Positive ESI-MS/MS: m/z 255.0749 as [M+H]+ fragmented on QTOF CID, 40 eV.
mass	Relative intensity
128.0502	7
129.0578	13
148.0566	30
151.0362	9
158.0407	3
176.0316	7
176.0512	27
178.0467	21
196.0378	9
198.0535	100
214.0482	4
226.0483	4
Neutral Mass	254.0667
Formula	C12H9F3N2O
Fragments	198.0535 C10H7F3N+, 178.0467 C10H6F2N+, 129.0578 C9H7N+
Smiles	CNC(=O)c1cnc2ccccc2c1C(F)(F)F
